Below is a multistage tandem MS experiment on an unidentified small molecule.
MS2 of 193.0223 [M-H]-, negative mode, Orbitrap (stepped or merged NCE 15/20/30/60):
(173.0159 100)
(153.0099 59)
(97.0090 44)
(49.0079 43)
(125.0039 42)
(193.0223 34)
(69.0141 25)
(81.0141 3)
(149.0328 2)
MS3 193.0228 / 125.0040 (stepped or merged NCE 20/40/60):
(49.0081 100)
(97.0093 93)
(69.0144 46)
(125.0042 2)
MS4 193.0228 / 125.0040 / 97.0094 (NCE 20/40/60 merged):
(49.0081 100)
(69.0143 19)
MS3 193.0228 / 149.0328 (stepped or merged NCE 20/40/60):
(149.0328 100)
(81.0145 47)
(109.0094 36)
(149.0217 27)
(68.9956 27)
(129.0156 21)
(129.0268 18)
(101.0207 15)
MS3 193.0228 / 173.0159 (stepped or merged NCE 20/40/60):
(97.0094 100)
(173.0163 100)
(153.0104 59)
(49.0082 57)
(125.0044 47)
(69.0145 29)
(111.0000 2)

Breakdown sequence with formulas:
C6H4F3N2O2-, minus CO2 gives C5H4F3N2-
C6H4F3N2O2-, minus FH gives C6H3F2N2O2-
FORMULA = C6H5F3N2O2
SMILES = Cc1[nH]nc(C(F)(F)F)c1C(=O)O
